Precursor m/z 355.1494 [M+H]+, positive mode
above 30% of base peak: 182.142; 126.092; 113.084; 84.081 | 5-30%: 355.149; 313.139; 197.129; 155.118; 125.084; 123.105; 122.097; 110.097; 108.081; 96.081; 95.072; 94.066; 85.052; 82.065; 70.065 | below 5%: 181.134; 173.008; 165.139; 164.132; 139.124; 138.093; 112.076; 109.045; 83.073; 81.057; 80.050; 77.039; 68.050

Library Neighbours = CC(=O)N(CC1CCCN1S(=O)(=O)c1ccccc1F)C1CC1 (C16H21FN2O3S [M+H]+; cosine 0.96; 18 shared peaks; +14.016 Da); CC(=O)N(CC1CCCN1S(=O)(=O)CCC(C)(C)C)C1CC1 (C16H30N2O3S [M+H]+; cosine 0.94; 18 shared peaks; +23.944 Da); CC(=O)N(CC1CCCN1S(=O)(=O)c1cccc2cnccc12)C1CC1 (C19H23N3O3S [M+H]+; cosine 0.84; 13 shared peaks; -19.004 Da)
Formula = C17H23FN2O3S
Precursor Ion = C17H24FN2O3S+
Fragments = 182.142 C10H18N2O+, 126.092 C7H12NO+, 123.105 C8H13N+, 113.084 C6H11NO+, 84.081 C5H10N+
Diagnostic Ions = 70.065 = pyrrolinium (proline/pyrrolidine immonium)
Smiles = CC(=O)N(CC1CCCN1S(=O)(=O)c1ccc(C)cc1F)C1CC1
Instrument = Bruker timsTOF Pro 2
Collision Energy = 20/40/60 eV combined
Ccs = 176.3
